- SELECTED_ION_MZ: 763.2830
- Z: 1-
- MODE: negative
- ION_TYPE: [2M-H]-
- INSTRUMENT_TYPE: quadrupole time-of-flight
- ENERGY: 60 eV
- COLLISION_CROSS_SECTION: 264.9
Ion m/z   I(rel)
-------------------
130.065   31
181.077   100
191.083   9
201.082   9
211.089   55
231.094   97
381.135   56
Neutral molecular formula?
C20H19FN4O3
Top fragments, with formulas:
231.094 C13H12FN2O-, 201.082 C12H10FN2-, 181.077 C12H9N2-
Structure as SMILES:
O=C(NCc1ccnc(O)c1)C1CCOC1c1cnn(-c2ccccc2F)c1
Putative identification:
(2S,3S)-2-[1-(2-fluorophenyl)-1H-pyrazol-4-yl]-N-[(2-hydroxypyridin-4-yl)methyl]oxolane-3-carboxamide
